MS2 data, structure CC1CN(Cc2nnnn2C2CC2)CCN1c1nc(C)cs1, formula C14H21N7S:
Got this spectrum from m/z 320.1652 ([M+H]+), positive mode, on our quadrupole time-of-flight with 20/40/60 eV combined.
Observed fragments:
large, above 30% of base peak: m/z 141.049	210.107
medium, 5-30%: m/z 94.065	96.081	114.037	115.033	153.049	155.064	212.103	320.166
small, below 5%: m/z 73.011	81.057	114.025	127.033	139.033	181.080
